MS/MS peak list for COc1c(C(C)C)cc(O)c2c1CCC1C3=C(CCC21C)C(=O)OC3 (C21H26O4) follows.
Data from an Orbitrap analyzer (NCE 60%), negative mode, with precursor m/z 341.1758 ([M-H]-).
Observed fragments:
326.152; 100 / 311.129; 76 / 268.074; 58 /
267.139; 14 / 203.108; 13 / 282.163; 5 /
267.067; 3 / 310.121; 2 / 187.077; 2 /
283.134; 2 / 252.116; 2 / 201.092; 2
